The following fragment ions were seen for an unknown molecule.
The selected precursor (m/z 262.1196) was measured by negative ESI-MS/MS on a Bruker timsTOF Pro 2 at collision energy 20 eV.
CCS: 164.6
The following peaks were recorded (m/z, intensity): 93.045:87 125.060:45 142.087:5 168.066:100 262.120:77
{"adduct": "[M-H]-", "formula": "C13H17N3O3", "smiles": "O=C(Nc1cccnc1)NC1CCC(C(=O)O)CC1"}
